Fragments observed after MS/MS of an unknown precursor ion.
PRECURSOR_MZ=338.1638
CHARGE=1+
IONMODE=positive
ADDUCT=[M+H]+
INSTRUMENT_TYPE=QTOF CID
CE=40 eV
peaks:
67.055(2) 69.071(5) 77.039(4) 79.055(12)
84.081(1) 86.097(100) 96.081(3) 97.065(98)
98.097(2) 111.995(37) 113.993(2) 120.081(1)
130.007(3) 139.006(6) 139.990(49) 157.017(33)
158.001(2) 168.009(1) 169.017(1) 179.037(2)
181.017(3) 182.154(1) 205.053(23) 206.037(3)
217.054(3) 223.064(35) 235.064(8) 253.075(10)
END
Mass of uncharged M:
337.1557
Molecular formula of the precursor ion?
C17H25ClN3O2+
List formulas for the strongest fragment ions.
223.064 C11H12ClN2O+; 139.990 C6H3ClNO+; 111.995 C5H3ClN+; 97.065 C6H9O+; 86.097 C5H12N+
What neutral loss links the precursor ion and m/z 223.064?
C6H13NO
Write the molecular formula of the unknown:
C17H24ClN3O2
Unsaturation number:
7
Please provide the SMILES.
O=C(NCC1(N2CCCCC2)CCOCC1)c1cc(Cl)ccn1
